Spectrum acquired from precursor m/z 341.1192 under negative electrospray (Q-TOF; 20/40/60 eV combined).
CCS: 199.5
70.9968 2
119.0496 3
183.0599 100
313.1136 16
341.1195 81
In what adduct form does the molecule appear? [M-H]-. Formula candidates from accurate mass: C16H18N6OS (+0.6 ppm), C14H28FO2PS2 (+3.6 ppm), C14H23N4O2PS (-4.3 ppm), C8H17ClF2N10O (+6.2 ppm), C15H25F3OS2 (-10.0 ppm); 73 CHNOPSFCl formulas within 10 ppm. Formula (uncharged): C16H18N6OS. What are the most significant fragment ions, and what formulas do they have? 183.0599 C8H11N2OS-. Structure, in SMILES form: CCCc1nc(C)c(C(=O)NCc2ccc(-c3nnn[nH]3)cc2)s1.
